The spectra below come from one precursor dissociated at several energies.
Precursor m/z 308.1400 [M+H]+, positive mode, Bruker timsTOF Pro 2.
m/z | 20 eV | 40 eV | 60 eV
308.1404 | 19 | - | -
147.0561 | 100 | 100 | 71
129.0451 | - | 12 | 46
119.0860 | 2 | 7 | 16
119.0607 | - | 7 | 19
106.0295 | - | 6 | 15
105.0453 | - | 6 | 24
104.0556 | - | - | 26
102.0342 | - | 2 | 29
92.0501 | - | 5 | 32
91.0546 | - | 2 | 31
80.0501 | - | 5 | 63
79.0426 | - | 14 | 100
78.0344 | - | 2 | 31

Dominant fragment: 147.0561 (C8H7N2O+) at low energy, 79.0426 (C5H5N+) at high energy.
FRAGMENTS	147.0561 C8H7N2O+; 129.0451 C8H5N2+; 119.0860 C9H11+; 119.0607 C7H7N2+; 102.0342 C7H4N+; 91.0546 C7H7+; 80.0501 C5H6N+; 79.0426 C5H5N+
FORMULA	C18H17N3O2
SMILES	CCc1ccc(CNC(=O)c2cc(-c3cccnc3)on2)cc1
